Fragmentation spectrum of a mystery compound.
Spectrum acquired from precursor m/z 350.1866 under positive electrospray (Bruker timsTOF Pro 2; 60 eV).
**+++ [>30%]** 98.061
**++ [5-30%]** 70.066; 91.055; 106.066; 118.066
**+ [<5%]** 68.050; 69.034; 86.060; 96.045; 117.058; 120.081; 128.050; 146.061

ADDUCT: [M+H]+
NEUTRAL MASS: 349.1790
PRECURSOR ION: C21H24N3O2+
FRAGMENTS: 146.061 C9H8NO+, 118.066 C8H8N+, 106.066 C7H8N+, 98.061 C5H8NO+, 91.055 C7H7+, 70.066 C4H8N+
DIAGNOSTIC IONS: 91.055 = benzyl/tropylium; 70.066 = pyrrolinium (proline/pyrrolidine immonium)
FORMULA: C21H23N3O2
RDBE: 12
GROUPS: amide, lactam, aniline nitrogen, benzene ring
SMILES: O=C(CN1CCCC1=O)Nc1ccccc1CN1CCc2ccccc21
